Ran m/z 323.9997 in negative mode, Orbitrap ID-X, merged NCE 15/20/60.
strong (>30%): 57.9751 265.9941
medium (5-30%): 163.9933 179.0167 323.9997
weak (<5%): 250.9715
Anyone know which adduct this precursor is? [M-H]-. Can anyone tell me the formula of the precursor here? C13H10NO5S2-. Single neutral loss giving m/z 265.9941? C2H2O2. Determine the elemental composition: C13H11NO5S2. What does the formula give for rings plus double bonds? 9. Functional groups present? carboxylic acid; lactam; methoxy; thioether; benzene ring. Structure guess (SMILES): COc1cc(C=C2SC(=S)NC2=O)ccc1OCC(=O)O. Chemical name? IMR-1A.
